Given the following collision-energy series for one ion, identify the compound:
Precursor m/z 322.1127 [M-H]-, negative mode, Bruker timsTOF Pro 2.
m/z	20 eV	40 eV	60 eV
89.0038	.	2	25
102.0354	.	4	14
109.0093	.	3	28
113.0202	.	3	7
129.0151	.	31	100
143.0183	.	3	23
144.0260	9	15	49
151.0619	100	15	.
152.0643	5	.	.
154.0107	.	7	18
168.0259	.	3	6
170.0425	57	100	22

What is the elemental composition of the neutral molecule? C14H15F2N5O2. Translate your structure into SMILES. CC(C)c1nnnn1CC(=O)N1CCOc2c(F)ccc(F)c21. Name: 1-(5,8-difluoro-3,4-dihydro-2H-1,4-benzoxazin-4-yl)-2-[5-(propan-2-yl)-1H-1,2,3,4-tetrazol-1-yl]ethan-1-one.
